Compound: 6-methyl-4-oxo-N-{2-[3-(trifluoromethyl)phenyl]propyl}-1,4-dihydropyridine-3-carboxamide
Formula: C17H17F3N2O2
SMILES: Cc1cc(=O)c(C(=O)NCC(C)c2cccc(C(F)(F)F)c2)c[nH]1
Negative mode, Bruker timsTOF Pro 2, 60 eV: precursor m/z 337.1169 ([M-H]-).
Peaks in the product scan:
(108.0447, 1000)
(107.0371, 513)
(133.0405, 152)
(121.0531, 66)
(93.0214, 64)
(145.0269, 57)
(163.0515, 57)
(151.0515, 54)
(171.0425, 37)
(173.0590, 23)
CCS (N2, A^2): 180.4
